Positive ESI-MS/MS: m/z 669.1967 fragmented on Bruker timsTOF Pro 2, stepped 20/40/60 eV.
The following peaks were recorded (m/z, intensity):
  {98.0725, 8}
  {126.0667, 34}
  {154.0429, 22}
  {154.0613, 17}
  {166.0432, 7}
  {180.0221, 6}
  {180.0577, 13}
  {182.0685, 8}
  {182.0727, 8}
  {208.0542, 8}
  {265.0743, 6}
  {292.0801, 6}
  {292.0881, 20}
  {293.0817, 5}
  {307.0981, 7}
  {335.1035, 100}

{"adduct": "[2M+H]+", "formula": "C14H15ClN6O2", "precursor_ion": "C28H31Cl2N12O4+", "fragments": "265.0743 C13H14ClN2O2+; 182.0727 C10H13ClN+; 180.0577 C10H11ClN+; 180.0221 C9H7ClNO+; 166.0432 C9H9ClN+; 154.0429 C8H9ClN+", "smiles": "CC(NC(=O)Cn1cnnn1)C(=O)N1CCc2ccc(Cl)cc21"}
